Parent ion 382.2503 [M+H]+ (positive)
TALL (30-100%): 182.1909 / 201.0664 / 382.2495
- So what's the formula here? C23H31N3O2
- Detected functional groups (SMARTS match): amide; benzene ring; pyrrolidine; pyrimidine
- SMILES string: C1(CCC2CCCCC2)CCCN1C(=O)CCc1nc2ccccc2c(=O)[nH]1
- What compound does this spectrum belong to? 2-{3-[2-(2-cyclohexylethyl)pyrrolidin-1-yl]-3-oxopropyl}-3,4-dihydroquinazolin-4-one
- Instrument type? Bruker timsTOF Pro 2
- Energy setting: 20 eV
- Collision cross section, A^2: 202.3
